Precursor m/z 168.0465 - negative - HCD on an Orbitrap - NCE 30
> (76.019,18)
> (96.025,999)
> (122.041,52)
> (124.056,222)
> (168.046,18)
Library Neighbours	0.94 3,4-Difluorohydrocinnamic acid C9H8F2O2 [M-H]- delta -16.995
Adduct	[M-H]-
Formula	C8H8FNO2
Smiles	O=C(O)CCc1cncc(F)c1
